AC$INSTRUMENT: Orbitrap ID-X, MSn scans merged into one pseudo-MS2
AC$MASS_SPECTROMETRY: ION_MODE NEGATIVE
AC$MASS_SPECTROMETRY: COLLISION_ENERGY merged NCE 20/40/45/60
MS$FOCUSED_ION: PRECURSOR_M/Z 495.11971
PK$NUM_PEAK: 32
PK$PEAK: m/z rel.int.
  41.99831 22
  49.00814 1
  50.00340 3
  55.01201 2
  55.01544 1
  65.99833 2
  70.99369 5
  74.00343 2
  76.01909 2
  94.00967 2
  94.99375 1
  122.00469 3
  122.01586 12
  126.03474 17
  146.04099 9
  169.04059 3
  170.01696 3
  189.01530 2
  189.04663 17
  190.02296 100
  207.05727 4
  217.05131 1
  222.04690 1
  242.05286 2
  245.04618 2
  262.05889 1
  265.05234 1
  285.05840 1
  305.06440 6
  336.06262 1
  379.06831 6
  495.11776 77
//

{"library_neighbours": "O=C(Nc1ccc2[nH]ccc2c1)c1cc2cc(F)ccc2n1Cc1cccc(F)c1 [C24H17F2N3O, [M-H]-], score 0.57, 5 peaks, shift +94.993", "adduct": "[M-H]-", "formula": "C24H16F4N6O2", "diagnostic_ions": "41.99831 = cyanate", "smiles": "Cc1c(NC(=O)c2cc(C(N)=O)nc3cc(F)ccc23)c(C(F)(F)F)nn1Cc1ccc(C#N)cc1"}
